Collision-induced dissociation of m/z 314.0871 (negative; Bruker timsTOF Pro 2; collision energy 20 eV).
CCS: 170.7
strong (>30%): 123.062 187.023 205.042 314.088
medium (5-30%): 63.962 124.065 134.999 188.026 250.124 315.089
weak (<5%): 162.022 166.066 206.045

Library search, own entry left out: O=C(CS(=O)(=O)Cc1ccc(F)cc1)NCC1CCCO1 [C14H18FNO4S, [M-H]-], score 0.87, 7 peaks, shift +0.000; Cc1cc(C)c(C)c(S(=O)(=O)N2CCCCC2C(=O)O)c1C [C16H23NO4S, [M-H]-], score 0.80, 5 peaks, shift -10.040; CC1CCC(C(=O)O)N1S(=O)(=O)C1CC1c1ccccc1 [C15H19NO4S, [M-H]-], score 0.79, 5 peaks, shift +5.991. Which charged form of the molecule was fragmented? [M-H]-. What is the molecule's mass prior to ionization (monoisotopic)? 315.0941. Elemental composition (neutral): C14H18FNO4S. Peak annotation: 205.042 C7H11NO4S-; 187.023 C8H8FO2S-; 63.962 O2S-. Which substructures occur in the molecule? amide; sulfone; benzene ring; aryl fluoride. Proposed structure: O=C(CS(=O)(=O)Cc1cccc(F)c1)NCC1CCCO1.
